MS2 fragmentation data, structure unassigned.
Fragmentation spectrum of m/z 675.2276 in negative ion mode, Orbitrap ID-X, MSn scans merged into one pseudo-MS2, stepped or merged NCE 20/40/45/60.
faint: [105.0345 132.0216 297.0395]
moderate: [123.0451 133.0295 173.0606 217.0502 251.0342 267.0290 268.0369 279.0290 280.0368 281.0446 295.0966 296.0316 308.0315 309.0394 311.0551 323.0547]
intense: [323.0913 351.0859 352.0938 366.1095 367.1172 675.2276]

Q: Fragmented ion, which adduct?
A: [M-H]-
Q: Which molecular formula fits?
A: C33H40O15
Q: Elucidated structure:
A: COc1ccc(-c2oc3c(CC=C(C)C)c(O)cc(O)c3c(=O)c2OC2OC(C)C(O)C(O)C2OC2OC(CO)C(O)C(O)C2O)cc1
Q: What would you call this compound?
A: Sagittatoside A
Q: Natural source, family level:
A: Berberidaceae
